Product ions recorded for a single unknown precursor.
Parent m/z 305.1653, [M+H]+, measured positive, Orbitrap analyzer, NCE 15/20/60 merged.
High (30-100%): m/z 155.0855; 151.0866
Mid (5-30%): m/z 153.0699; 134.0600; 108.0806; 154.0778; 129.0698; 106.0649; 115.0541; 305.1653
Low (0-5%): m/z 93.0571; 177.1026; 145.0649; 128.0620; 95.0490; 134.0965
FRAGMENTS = 155.0855 C12H11+, 153.0699 C12H9+, 151.0866 C8H11N2O+, 134.0600 C8H8NO+, 108.0806 C7H10N+
FORMULA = C20H20N2O
CLASS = Naphthalenes
SMILES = Cc1ccc(N)cc1C(=O)NC(C)c1cccc2ccccc12
